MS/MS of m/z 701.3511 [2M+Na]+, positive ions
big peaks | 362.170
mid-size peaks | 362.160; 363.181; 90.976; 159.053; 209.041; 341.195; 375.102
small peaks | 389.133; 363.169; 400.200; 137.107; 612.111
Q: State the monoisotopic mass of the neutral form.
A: 339.1808
Q: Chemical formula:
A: C17H21N7O
Q: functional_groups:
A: urea; pyridine; pyrazole
Q: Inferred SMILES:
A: Cc1c(C(C)NC(=O)Nc2ccc(-n3cccn3)nc2)c(C)nn1C
Q: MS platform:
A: Bruker timsTOF Pro 2
Q: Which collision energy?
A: 20/40/60 eV combined
Q: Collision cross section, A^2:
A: 253.5
